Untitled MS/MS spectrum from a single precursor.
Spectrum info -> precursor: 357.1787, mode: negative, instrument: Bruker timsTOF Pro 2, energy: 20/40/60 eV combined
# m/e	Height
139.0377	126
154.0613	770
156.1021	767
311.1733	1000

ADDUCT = [M+HCOO]-
PRECURSOR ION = C15H25N4O6-
FORMULA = C14H24N4O4
SMILES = COC(=O)c1cc(NC(=O)NC(CO)CC(C)(C)C)n(C)n1
